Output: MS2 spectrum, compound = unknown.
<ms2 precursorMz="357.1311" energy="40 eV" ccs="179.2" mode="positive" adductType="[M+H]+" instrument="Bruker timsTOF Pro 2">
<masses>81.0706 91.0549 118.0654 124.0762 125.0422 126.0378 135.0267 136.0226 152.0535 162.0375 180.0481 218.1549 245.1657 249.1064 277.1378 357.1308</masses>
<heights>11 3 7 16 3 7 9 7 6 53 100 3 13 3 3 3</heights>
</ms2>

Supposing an [M+H]+ ion, M works out to 357.1311 - 1.0073 = 356.1238 Da.
Of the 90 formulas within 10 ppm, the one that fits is C16H24N2O3S2 (+2.8 ppm, RDBE 6).
Explaining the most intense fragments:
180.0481 C9H10NOS+, loss of C7H15NO2S
162.0375 C9H8NS+, loss of C7H17NO3S
135.0267 C8H7S+, loss of C8H18N2O3S
124.0762 C7H10NO+, loss of C9H15NO2S2
81.0706 C6H9+, loss of C10H16N2O3S2
Fragment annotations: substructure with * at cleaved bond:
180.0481 *C(=O)c1scnc1C1CCCC1
124.0762 *CC1CCCCN1C(*)=O
Output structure CS(=O)(=O)CC1CCCCN1C(=O)c1scnc1C1CCCC1, formula C16H24N2O3S2.
